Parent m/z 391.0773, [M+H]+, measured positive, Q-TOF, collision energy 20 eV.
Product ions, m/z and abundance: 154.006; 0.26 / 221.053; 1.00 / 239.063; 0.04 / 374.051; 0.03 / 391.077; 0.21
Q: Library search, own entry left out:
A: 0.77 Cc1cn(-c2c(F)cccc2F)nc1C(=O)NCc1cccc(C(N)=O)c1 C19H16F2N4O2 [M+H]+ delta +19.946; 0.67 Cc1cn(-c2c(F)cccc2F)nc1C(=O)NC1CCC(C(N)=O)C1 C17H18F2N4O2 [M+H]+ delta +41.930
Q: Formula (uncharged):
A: C18H13ClF2N4O2
Q: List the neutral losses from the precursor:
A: H3N (ammonia) to 374.051
Q: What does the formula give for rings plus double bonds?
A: 13
Q: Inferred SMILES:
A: Cc1cc(C(=O)Nc2ccc(C(N)=O)c(Cl)c2)nn1-c1ccc(F)cc1F
Q: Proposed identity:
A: N-(4-carbamoyl-3-chlorophenyl)-1-(2,4-difluorophenyl)-5-methyl-1H-pyrazole-3-carboxamide
